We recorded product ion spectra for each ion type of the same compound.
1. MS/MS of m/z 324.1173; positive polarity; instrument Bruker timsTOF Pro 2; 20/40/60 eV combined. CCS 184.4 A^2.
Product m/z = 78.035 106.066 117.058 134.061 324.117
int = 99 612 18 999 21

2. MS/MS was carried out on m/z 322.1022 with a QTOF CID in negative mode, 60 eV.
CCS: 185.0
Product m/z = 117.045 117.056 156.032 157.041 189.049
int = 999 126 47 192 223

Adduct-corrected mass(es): 323.1100 from 324.1173 as [M+H]+, 323.1095 from 322.1022 as [M-H]-.
Formula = C18H17N3OS
Fragments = from the [M-H]- precursor, 189.049 C10H9N2S-, 117.056 C8H7N-
Smiles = Cc1csc(-c2cccc(NC(=O)CCc3ccccn3)c2)n1
